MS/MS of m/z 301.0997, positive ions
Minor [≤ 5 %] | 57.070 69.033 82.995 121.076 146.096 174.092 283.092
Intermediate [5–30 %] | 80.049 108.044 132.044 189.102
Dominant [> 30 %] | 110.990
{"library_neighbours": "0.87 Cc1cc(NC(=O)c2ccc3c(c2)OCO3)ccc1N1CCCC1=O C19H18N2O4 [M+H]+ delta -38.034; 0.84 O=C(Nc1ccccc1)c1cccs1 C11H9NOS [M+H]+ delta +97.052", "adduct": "[M+H]+", "neutral_mass": "300.0932", "formula": "C16H16N2O2S", "fragments": "189.102 C11H13N2O+, 132.044 C8H6NO+, 110.990 C5H3OS+, 69.033 C4H5O+", "groups": "amide; lactam; benzene ring; thiophene", "smiles": "Cc1cc(NC(=O)c2ccsc2)ccc1N1CCCC1=O", "instrument": "Orbitrap ID-X", "collision_energy": "NCE 60%"}
